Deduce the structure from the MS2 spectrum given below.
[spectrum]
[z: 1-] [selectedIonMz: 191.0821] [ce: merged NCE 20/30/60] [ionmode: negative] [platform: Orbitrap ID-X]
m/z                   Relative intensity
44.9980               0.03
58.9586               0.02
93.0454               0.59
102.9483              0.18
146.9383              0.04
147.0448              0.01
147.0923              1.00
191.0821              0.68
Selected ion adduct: [M-H]-
Neutral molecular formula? C10H12N2O2
What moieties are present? carboxylic acid; pyridine; pyrrolidine
Elucidated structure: O=C(O)C1CCN(c2ccncc2)C1
